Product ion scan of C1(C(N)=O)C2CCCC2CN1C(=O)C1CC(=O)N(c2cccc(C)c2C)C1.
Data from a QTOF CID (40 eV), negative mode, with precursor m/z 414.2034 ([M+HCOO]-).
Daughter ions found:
# m/e | int
120.0818 | 6
153.1033 | 78
203.1188 | 16
204.1025 | 18
205.0980 | 9
214.0872 | 100
257.1666 | 5
351.1715 | 10
